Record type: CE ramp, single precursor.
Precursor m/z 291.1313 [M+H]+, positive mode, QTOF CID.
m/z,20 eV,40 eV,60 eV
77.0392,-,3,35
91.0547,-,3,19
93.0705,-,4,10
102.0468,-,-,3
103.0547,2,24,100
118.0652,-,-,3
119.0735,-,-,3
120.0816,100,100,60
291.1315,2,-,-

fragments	103.0547 C8H7+; 91.0547 C7H7+
formula	C16H16F2N2O
smiles	c1(N(C)C(=O)C(N)Cc2ccccc2)ccc(F)c(F)c1
name	(2S)-2-amino-N-(3,4-difluorophenyl)-N-methyl-3-phenylpropanamide
